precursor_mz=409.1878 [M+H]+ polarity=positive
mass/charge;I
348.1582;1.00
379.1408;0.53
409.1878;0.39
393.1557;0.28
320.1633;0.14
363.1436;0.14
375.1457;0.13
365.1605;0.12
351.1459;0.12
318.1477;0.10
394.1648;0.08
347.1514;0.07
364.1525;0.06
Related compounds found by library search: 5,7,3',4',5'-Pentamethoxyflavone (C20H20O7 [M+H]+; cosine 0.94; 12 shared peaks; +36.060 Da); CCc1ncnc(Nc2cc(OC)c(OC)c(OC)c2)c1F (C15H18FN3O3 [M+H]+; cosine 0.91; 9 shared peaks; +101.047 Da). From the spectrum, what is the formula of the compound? C22H24N4O4. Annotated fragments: 393.1557 C21H21N4O4+; 379.1408 C20H19N4O4+; 375.1457 C21H19N4O3+. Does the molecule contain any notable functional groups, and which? methoxy; benzene ring; pyridine; morpholine; pyrimidine. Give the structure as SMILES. COc1cc(-c2cc(-c3ccncc3)nc(N3CCOCC3)n2)cc(OC)c1OC. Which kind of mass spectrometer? Orbitrap ID-X. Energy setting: NCE 45%.
